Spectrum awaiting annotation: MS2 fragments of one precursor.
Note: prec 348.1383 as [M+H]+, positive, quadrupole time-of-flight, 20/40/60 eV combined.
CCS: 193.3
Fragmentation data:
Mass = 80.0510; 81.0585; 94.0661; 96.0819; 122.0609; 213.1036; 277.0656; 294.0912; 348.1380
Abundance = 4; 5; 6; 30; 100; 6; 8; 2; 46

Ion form [M+H]+; neutral M computed as 348.1383 - 1.0073 = 347.1310.
Elemental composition C17H21N3O3S (+1.9 ppm, RDBE 9), picked from 71 formulas within 10 ppm.
So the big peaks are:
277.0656 C13H13N2O3S+, loss of C4H9N
213.1036 C13H13N2O+, loss of C4H9NO2S
122.0609 C7H8NO+, loss of C10H14N2O2S
96.0819 C6H10N+, loss of C11H12N2O3S
94.0661 C6H8N+, loss of C11H14N2O3S
81.0585 C5H7N+, loss of C12H15N2O3S
80.0510 C5H6N+, loss of C12H16N2O3S
Putative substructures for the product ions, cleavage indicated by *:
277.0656 *S(=O)(=O)c1ccc(NC(=O)c2ccc(C)n2C)cc1
213.1036 *c1ccc(NC(=O)c2ccc(C)n2C)cc1
122.0609 *C(=O)c1ccc(C)n1C
96.0819 *c1ccc(C)n1C
Final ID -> Cc1ccc(C(=O)Nc2ccc(S(=O)(=O)NCC3CC3)cc2)n1C | C17H21N3O3S
